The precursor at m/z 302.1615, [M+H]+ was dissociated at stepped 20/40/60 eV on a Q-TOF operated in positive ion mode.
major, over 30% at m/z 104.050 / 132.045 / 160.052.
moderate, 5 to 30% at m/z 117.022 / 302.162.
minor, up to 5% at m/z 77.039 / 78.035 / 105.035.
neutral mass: 301.1539
precursor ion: C15H20N5O2+
fragments: 160.052 C8H6N3O+
diagnostic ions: 105.035 = benzoyl; 77.039 = phenyl
formula: C15H19N5O2
rdbe: 9
groups: amide; lactam; benzene ring
smiles: CCN1CCCN(C(=O)c2ccc3c(c2)nnn3C)CC1=O
name: 1-ethyl-4-(1-methyl-1H-1,2,3-benzotriazole-5-carbonyl)-1,4-diazepan-2-one
